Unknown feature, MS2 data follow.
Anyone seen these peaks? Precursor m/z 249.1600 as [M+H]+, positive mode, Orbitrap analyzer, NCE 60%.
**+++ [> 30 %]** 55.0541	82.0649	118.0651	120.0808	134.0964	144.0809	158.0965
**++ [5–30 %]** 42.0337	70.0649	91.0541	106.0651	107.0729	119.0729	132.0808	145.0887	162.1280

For [M+H]+ the neutral molecule weighs 249.1600 - 1.0073 = 248.1527.
Mass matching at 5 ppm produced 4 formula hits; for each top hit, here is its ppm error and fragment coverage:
C14H20N2O2 +1.0 ppm, 100%
C7H20N8S -1.8 ppm, 28%
C11H21FN2O3 -3.6 ppm, 26%
C9H21ClN6 +4.4 ppm, 26%
Under C14H20N2O2, m/z 134.0964 reads as C9H12N+; under C7H20N8S it has no valid formula.
Fragment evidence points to C14H20N2O2; deviation +1.0 ppm, 6 rings plus double bonds.
Taking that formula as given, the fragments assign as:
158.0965 C11H12N+, loss of C3H9NO2
144.0809 C10H10N+, loss of C4H11NO2
134.0964 C9H12N+, loss of C5H9NO2
120.0808 C8H10N+, loss of C6H11NO2
118.0651 C8H8N+, loss of C6H13NO2
91.0541 C7H7+, loss of C7H14N2O2; benzyl/tropylium
82.0649 C5H8N+, loss of C9H13NO2
55.0541 C4H7+, loss of C10H14N2O2
42.0337 C2H4N+, loss of C12H17NO2
Candidate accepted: C1c2ccccc2N(C)CC(CC)N1CC(=O)O, C14H20N2O2.
